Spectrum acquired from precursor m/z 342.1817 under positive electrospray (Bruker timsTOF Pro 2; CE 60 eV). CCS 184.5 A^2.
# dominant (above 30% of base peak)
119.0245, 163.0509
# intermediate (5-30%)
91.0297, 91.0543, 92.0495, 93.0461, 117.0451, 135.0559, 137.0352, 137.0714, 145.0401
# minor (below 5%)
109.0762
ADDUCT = [M+H]+
FORMULA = C19H23N3O3
SMILES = COCCn1cc(NC(=O)NC2(C)Cc3ccccc3C2)ccc1=O
NAME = 1-[1-(2-methoxyethyl)-6-oxo-1,6-dihydropyridin-3-yl]-3-(2-methyl-2,3-dihydro-1H-inden-2-yl)urea
